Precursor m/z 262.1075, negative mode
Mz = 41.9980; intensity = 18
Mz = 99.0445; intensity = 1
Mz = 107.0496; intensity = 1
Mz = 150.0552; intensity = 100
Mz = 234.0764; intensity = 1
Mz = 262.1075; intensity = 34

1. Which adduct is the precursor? [M-H]-
2. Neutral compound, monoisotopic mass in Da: 263.1158
3. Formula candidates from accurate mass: C9H17F4NO3 (+1.2 ppm), C7H14FN7O3 (+2.1 ppm), C5H16F3N7S (+3.0 ppm), C14H17NO4 (-3.7 ppm); 8 CHNOPSFCl formulas within 5 ppm
4. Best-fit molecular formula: C14H17NO4
5. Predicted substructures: carboxylic acid, amide, alcohol, benzene ring
6. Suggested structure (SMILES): c1cc(CO)ccc1C(=O)NCC1(C(=O)O)CCC1
7. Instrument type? Orbitrap ID-X
8. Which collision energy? NCE 30%
